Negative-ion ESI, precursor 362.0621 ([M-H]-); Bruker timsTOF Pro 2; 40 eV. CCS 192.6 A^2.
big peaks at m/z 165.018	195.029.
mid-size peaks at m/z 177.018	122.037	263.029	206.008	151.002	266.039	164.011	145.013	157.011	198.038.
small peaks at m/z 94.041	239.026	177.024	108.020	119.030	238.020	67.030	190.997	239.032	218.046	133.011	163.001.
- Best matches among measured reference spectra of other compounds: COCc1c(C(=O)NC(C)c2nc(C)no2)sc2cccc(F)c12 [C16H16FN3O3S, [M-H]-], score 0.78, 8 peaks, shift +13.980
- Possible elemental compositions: C16H14FN3O4S (+1.3 ppm), C18H16Cl2FN3 (-3.2 ppm), C17H7F2N7O (+3.8 ppm), C13H16Cl2FN5O2 (+7.9 ppm); 125 CHNOPSFCl formulas within 10 ppm
- Determine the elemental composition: C16H14FN3O4S
- Assign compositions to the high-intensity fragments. 206.008 C10H5FNOS-; 195.029 C10H8FOS-; 177.018 C10H6FS-; 165.018 C9H6FS-; 122.037 C5H4N3O-
- Can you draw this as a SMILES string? COCc1c(C(=O)Nc2ccn(CC(=O)O)n2)sc2cccc(F)c12
